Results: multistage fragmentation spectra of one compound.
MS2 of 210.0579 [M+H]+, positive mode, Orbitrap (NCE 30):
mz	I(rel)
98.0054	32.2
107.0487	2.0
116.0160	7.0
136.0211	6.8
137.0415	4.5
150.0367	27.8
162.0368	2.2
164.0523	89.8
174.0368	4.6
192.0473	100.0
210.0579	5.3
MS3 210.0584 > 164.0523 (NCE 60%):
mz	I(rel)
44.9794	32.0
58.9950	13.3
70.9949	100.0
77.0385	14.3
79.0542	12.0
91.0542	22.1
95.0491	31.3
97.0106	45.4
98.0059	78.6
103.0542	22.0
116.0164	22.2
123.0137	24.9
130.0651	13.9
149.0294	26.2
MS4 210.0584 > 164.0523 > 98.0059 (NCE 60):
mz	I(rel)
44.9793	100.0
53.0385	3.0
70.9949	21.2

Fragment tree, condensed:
C10H12NO2S+ -(CH2O2)-> C9H10NS+ -(C5H6)-> C4H4NS+
{"formula": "C10H11NO2S", "smiles": "O=C(O)C1C2CCC1(c1cscn1)C2"}
